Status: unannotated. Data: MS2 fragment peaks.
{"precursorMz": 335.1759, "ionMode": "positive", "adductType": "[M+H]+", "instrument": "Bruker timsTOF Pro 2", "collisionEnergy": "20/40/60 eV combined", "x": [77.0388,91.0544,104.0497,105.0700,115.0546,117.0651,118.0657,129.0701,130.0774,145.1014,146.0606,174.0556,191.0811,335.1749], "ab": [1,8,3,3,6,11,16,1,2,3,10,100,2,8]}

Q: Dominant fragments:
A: 174.0556 C10H8NO2+; 146.0606 C9H8NO+; 145.1014 C11H13+; 118.0657 C8H8N+; 115.0546 C9H7+; 105.0700 C8H9+; 104.0497 C7H6N+; 91.0544 C7H7+
Q: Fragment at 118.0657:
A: C8H8N+
Q: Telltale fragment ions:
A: 91.0544 = benzyl/tropylium
Q: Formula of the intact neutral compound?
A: C21H22N2O2
Q: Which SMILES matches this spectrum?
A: Cc1ccccc1C1(CNC(=O)c2ccc3c(c2)CCC(=O)N3)CC1
